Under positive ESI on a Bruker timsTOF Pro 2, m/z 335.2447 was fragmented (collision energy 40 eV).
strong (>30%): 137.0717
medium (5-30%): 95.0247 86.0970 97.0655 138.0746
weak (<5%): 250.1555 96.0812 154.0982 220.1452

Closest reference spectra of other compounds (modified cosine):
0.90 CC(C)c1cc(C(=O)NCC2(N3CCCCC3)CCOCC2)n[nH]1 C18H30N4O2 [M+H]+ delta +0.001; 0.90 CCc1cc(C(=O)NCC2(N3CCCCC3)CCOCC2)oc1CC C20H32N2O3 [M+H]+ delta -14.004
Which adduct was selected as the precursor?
[M+H]+
What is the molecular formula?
C18H30N4O2
Molecular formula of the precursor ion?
C18H31N4O2+
Substructures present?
amide; tertiary amine; piperidine; pyrazole
What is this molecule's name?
N-{[4-(piperidin-1-yl)oxan-4-yl]methyl}-1-propyl-1H-pyrazole-4-carboxamide
2D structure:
N(CC1(N2CCCCC2)CCOCC1)C(=O)c1cnn(CCC)c1
